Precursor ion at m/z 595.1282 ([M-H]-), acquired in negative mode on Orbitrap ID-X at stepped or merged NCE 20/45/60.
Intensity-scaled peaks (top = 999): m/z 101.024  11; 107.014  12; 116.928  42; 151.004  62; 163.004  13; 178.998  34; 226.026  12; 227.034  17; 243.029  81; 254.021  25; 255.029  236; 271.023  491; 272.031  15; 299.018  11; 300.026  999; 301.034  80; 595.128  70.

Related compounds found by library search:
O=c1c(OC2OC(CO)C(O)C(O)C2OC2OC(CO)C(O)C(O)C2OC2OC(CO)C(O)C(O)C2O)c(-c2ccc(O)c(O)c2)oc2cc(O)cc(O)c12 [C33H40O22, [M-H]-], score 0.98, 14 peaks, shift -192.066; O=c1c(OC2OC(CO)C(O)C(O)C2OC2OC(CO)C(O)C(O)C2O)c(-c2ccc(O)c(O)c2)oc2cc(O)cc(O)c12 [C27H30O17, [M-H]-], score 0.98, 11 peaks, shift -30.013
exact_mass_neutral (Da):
596.1377
What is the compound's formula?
C26H28O16
Assign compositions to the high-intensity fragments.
301.034 C15H9O7-; 300.026 C15H8O7-; 271.023 C14H7O6-; 255.029 C14H7O5-; 151.004 C7H3O4-
What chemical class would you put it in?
Flavonoid glycosides
Canonical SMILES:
C1(OC2C(Oc3c(-c4ccc(O)c(O)c4)oc4cc(O)cc(O)c4c3=O)OC(CO)C(O)C2O)OCC(O)(CO)C1O
Occurrence, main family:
Asteraceae
